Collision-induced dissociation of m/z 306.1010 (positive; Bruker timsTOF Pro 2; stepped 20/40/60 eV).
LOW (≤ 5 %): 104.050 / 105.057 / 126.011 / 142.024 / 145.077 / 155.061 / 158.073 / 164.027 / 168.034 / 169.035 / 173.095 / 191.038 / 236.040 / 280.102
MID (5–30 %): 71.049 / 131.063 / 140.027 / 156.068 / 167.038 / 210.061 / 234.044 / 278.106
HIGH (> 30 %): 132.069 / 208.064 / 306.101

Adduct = [M+H]+
Neutral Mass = 305.0931
Formula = C15H16ClN3O2
Smiles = Cc1cc(NC(=O)C2CCCO2)n(-c2ccc(Cl)cc2)n1
Name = N-[1-(4-chlorophenyl)-3-methyl-1H-pyrazol-5-yl]oxolane-2-carboxamide
